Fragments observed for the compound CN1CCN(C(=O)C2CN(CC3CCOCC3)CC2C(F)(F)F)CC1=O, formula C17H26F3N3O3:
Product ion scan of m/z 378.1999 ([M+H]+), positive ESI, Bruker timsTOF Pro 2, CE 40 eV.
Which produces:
Large	99.081 97.065 264.122 378.201 292.128
Medium	81.071 166.048 115.088 69.071 251.101 79.055 280.128
Collision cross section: 188.7
